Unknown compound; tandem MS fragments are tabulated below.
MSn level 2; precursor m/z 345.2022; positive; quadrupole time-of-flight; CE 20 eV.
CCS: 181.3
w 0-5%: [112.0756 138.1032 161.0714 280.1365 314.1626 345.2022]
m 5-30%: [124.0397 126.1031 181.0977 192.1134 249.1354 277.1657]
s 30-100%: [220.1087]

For [M+H]+ the neutral molecule weighs 345.2022 - 1.0073 = 344.1949.
Formula: C17H24N6O2, -3.3 ppm, RDBE 9 (one of 37 candidates at 10 ppm).
Key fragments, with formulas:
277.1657 C14H21N4O2+, loss of C3H4N2
249.1354 C12H17N4O2+, loss of C5H8N2
220.1087 C11H14N3O2+, loss of C6H11N3
192.1134 C10H14N3O+, loss of C7H11N3O
181.0977 C9H13N2O2+, loss of C8H12N4
126.1031 C6H12N3+, loss of C11H13N3O2
124.0397 C6H6NO2+, loss of C11H19N5
Observed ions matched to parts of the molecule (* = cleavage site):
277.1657 *CCN(C)C(=O)C1CC(=O)N(C)C1c1cnn(C)c1C
220.1087 *C(=O)C1CC(=O)N(C)C1c1cnn(C)c1C
192.1134 *C1CC(=O)N(C)C1c1cnn(C)c1C
181.0977 *CCN(C)C(=O)C1CC(=O)N(C)C1*
Output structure Cc1c(C2C(C(=O)N(C)CCn3cccn3)CC(=O)N2C)cnn1C, formula C17H24N6O2.
